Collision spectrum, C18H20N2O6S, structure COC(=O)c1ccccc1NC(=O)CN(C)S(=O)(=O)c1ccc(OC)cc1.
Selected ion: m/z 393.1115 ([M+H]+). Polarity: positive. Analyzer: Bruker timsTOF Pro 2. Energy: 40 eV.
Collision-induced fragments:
77.0389:79 92.0260:28 107.0497:293 123.0448:184 135.0561:70 171.0121:999 173.0089:56 214.0543:34
CCS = 190.8
